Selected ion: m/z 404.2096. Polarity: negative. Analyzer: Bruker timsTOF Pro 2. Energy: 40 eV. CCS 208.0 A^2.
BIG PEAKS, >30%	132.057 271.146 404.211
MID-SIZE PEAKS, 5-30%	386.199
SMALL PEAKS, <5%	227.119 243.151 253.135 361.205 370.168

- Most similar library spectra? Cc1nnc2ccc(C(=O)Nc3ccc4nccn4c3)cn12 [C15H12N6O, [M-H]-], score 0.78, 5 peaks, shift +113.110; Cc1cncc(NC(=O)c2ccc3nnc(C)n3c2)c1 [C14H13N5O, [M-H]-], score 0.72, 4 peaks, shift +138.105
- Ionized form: [M-H]-
- Formulas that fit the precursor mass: C15H29ClFN9O (+0.3 ppm), C23H27N5O2 (+1.0 ppm), C13H30F3N7O2S (+8.6 ppm); 65 CHNOPSFCl formulas within 10 ppm
- Empirical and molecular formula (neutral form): C23H27N5O2
- Output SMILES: Cc1ccc(C(=O)N2CC(C)CC(C)C2)cc1NC(=O)c1cnc2c(cnn2C)c1
